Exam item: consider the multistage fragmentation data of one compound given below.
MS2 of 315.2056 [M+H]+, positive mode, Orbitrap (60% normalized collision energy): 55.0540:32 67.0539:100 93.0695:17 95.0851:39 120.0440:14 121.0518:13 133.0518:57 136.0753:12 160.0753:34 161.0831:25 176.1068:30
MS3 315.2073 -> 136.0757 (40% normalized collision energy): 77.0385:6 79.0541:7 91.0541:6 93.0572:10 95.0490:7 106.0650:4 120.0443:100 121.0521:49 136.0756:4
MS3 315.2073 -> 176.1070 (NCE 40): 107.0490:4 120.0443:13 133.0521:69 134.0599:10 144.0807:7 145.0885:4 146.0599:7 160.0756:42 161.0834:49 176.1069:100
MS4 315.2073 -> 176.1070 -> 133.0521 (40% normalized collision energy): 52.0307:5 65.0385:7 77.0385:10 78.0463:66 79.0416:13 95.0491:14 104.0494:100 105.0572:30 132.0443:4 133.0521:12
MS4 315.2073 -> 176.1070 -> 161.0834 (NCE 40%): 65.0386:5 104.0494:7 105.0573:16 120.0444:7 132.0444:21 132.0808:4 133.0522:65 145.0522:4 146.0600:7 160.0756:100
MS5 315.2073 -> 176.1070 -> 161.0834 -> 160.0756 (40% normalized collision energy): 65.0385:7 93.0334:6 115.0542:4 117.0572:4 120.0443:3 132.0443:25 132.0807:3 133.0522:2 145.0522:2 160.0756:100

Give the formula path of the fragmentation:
C19H27N2O2+ -(C11H17NO)-> C8H10NO+
C19H27N2O2+ -(C8H13NO)-> C11H14NO+ -(C3H7)-> C8H7NO+
C19H27N2O2+ -(C8H13NO)-> C11H14NO+ -(CH3)-> C10H11NO+ -(H)-> C10H10NO+
Empirical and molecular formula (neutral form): C19H26N2O2
Enter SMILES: COc1ccccc1N1CCC(NC(=O)C(C2CC2)C2CC2)C1
